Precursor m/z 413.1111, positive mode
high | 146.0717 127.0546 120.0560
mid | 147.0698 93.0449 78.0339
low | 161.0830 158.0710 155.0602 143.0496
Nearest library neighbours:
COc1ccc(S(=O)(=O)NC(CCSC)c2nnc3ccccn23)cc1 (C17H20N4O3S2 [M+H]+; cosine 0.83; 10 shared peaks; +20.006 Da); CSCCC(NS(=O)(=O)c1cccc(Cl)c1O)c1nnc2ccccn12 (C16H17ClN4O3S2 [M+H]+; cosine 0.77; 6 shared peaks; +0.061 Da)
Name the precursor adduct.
[M+H]+
Exact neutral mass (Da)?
412.1028
Top-ranked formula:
C20H20N4O2S2
Predicted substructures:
sulfonamide, thioether, benzene ring, pyridine
Name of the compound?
N-[3-(methylsulfanyl)-1-{[1,2,4]triazolo[4,3-a]pyridin-3-yl}propyl]naphthalene-1-sulfonamide
Can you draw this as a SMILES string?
c1ccc2c(S(=O)(=O)NC(CCSC)c3nnc4ccccn34)cccc2c1
Instrument:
Bruker timsTOF Pro 2
CE:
60 eV
CCS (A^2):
192.7
